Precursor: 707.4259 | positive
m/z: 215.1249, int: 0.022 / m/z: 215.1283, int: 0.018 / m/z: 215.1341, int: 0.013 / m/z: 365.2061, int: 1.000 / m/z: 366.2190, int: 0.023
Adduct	[2M+Na]+
Formula	C18H26N6O
Smiles	Cc1nn(C)c(C)c1CC(=O)N1CCCC1c1ccc(N(C)C)nn1
Instrument	Bruker timsTOF Pro 2
Collision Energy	20/40/60 eV combined
Ccs	257.3
